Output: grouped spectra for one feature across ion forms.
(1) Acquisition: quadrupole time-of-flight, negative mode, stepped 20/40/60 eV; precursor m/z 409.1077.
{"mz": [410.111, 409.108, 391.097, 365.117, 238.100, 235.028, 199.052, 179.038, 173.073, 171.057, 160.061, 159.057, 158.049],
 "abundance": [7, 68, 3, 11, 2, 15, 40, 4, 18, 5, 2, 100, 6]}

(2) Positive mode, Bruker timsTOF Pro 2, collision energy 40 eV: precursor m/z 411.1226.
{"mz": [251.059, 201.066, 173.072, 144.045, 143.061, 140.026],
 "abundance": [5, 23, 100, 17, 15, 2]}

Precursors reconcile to 410.1150 from 409.1077 as [M-H]-; 410.1153 from 411.1226 as [M+H]+.
Formula: C21H19ClN4O3
Fragments: from the [M-H]- precursor, 365.117 C20H18ClN4O-; 235.028 C11H8ClN2O2-; 199.052 C11H7N2O2-; 173.073 C10H9N2O-; 159.057 C9H7N2O-
Smiles: Cc1nc2ccccc2c(=O)n1CC(=O)NC1CCN(c2ccc(Cl)cc2)C1=O
